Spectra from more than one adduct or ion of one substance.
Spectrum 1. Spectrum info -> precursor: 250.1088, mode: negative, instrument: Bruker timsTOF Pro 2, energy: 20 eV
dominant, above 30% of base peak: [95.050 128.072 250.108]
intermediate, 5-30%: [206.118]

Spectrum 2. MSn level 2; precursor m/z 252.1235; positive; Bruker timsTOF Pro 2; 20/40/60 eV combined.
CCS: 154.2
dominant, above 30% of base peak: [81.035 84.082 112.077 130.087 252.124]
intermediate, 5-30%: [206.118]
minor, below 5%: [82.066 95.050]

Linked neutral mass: 251.1161 from 250.1088 as [M-H]-; 251.1162 from 252.1235 as [M+H]+
Formula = C13H17NO4
Fragments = from the [M+H]+ precursor, 206.118 C12H16NO2+; 130.087 C6H12NO2+; 112.077 C6H10NO+; 84.082 C5H10N+; 81.035 C5H5O+
Smiles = CC1(C(=O)O)CCN(C(=O)CCc2ccco2)C1
